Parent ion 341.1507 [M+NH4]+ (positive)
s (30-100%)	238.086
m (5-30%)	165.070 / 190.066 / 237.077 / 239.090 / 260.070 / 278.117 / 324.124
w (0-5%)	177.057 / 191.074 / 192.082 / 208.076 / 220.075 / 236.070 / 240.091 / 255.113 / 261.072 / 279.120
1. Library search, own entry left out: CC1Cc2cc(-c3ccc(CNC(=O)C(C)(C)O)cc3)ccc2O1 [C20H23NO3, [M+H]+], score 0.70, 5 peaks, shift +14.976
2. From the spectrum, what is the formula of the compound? C19H17NO4
3. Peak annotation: 324.124 C19H18NO4+; 278.117 C18H16NO2+; 260.070 C17H10NO2+; 238.086 C15H12NO2+; 237.077 C15H11NO2+
4. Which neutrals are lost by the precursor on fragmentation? H3N (ammonia from the adduct) to 324.124
5. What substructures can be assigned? carboxylic acid, nitrile, benzene ring
6. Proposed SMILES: CC(C)(Oc1cc2c(cc1-c1cccc(C#N)c1)CCO2)C(=O)O
7. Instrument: Bruker timsTOF Pro 2
8. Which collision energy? stepped 20/40/60 eV
9. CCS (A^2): 181.8
